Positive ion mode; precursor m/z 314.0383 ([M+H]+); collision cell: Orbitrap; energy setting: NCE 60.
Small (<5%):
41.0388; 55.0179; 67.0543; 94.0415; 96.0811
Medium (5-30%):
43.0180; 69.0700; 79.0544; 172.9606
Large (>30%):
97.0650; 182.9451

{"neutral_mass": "313.0314", "precursor_ion": "C13H17BrNO3+", "fragments": "97.0650 C6H9O+; 94.0415 C6H6O+; 79.0544 C6H7+; 69.0700 C5H9+; 43.0180 C2H3O+", "formula": "C13H16BrNO3", "rdbe": "6", "groups": "amide, alcohol, benzene ring, aryl bromide", "smiles": "O=C(NCC1(O)CCOCC1)c1cccc(Br)c1"}
